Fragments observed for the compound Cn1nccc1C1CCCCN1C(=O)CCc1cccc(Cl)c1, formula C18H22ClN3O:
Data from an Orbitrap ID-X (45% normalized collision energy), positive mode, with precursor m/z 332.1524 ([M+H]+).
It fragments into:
56.049 <3.4>  70.065 <5.5>  83.060 <45.0>  84.081 <100.0>  95.060 <3.8>  97.076 <2.2>  139.031 <13.1>  149.107 <23.6>  166.134 <8.1>  332.153 <2.2>.
